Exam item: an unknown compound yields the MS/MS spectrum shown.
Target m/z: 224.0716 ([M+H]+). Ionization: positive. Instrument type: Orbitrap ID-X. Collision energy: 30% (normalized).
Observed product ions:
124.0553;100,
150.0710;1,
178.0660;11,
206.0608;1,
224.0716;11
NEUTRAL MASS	223.0645
PRECURSOR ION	C11H11FNO3+
FRAGMENTS	178.0660 C10H9FNO+; 124.0553 C7H7FN+
FORMULA	C11H10FNO3
RDBE	7
GROUPS	carboxylic acid, lactam, benzene ring, aryl fluoride
SMILES	O=C(O)C1CC(=O)N(c2ccc(F)cc2)C1
